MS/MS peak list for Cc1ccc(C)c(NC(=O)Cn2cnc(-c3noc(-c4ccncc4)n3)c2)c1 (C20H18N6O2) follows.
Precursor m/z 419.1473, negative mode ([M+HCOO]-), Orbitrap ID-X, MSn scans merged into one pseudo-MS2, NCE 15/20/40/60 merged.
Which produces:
Abundant (>30%) | 41.998	199.062	212.057	373.140
Less abundant (5-30%) | 108.020	226.072
Low abundance (<5%) | 92.025	122.036
